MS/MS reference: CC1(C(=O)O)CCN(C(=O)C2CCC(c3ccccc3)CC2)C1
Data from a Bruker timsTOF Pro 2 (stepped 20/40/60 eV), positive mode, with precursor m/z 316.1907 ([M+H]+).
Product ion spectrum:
strong (>30%): 91.0553 [C7H7+] 130.0872 [C6H12NO2+] 316.1921 [C19H26NO3+]
medium (5-30%): 81.0713 [C6H9+] 84.0822 [C5H10N+] 112.0765 [C6H10NO+] 117.0709 [C9H9+] 159.1178 [C12H15+]
weak (<5%): 115.0550 [C9H7+] 270.1859 [C18H24NO+]
CCS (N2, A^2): 182.8
